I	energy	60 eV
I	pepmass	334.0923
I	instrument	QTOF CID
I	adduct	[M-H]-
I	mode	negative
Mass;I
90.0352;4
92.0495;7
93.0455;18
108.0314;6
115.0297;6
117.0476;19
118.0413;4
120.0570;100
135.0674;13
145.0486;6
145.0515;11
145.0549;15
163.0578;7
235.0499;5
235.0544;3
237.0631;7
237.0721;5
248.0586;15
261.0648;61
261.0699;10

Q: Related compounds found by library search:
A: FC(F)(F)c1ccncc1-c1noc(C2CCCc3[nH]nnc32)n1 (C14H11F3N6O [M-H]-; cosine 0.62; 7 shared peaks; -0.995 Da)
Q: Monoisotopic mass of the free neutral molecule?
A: 335.0994
Q: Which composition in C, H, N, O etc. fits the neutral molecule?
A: C15H12F3N5O
Q: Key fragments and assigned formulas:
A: 237.0631 C12H8F3N2-, 235.0499 C12H6F3N2-, 120.0570 C6H6N3-, 115.0297 C7H3N2-, 93.0455 C5H5N2-
Q: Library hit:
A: 4-{3-[3-(trifluoromethyl)phenyl]-1,2,4-oxadiazol-5-yl}-4,5,6,7-tetrahydro-1H-1,2,3-benzotriazole
Q: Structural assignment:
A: FC(F)(F)c1cccc(-c2noc(C3CCCc4[nH]nnc43)n2)c1
